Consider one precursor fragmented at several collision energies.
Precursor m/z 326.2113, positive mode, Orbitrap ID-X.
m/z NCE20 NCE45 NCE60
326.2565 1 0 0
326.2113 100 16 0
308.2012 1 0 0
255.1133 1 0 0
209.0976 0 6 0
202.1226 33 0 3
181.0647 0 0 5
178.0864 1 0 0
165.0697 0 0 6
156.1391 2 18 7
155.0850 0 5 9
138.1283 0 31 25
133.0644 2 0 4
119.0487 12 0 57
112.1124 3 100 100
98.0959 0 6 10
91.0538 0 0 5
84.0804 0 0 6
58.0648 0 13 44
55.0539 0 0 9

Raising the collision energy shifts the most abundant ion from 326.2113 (C21H28NO2+) to 112.1124 (C7H14N+).
ADDUCT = [M+H]+
FRAGMENTS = 202.1226 C13H16NO+; 156.1391 C9H18NO+; 138.1283 C9H16N+; 119.0487 C8H7O+; 112.1124 C7H14N+; 98.0959 C6H12N+; 58.0648 C3H8N+
FORMULA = C21H27NO2
SMILES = OC(COc1ccccc1-c1ccccc1)CN1CCCCCC1
